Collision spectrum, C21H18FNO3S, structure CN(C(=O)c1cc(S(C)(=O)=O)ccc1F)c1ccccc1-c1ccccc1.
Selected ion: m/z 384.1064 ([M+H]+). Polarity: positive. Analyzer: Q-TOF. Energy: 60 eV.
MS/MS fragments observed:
- TALL [>30%]: 122.017 [C7H3FO+]	201.002 [C8H6FO3S+]	94.022 [C6H3F+]
- MEDIUM [5-30%]: 182.097 [C13H12N+]	173.007 [C7H6FO2S+]	165.071	107.013
- SHORT [<5%]: 110.017	167.073	138.012
CCS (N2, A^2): 178.8
